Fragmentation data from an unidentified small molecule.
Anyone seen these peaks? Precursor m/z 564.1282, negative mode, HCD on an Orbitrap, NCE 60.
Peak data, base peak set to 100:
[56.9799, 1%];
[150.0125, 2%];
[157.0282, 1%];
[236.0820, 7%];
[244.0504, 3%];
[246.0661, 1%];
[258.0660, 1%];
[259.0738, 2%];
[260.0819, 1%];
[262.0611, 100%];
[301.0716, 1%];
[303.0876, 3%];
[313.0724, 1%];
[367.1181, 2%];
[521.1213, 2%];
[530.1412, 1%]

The [M-H]- assignment implies a neutral mass of 564.1282 + 1.0073 = 565.1355 Da.
Entry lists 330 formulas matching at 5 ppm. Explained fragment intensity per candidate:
C29H23N7O2S2 0.0 ppm, 100%
C23H22F3N7O5S -0.1 ppm, 100%
C25H28FN3O7S2 +0.4 ppm, 100%
C25H25F6NO5S -0.5 ppm, 100%
Coverage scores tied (C29H23N7O2S2, C23H22F3N7O5S); formula set to C29H23N7O2S2 (0.0 ppm, RDBE 22).
Product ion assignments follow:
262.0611 C15H8N3O2-, loss of C14H14N4S2
236.0820 C14H10N3O-, loss of C15H12N4OS2
Pieces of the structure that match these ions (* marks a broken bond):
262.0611 *C(=O)Nc1nc2ccc(C(=O)c3ccccc3)cc2[nH]1
236.0820 *Nc1nc2ccc(C(=O)c3ccccc3)cc2[nH]1
The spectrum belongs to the C29H23N7O2S2 compound O=C(c1ccccc1)c1ccc2nc(NC(=O)c3csc(C4CCN(c5ncnc6ccsc56)CC4)n3)[nH]c2c1.
